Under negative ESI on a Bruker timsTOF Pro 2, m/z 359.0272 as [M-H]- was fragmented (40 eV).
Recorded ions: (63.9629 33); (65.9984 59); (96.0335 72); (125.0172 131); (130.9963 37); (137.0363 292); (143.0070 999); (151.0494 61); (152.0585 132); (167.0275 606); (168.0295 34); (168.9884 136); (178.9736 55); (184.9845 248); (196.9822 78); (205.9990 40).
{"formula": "C14H14ClFN2O4S", "groups": "amide; sulfone; benzene ring; aryl fluoride; aryl chloride", "smiles": "Cc1cc(NC(=O)C(C)S(=O)(=O)Cc2c(F)cccc2Cl)on1"}
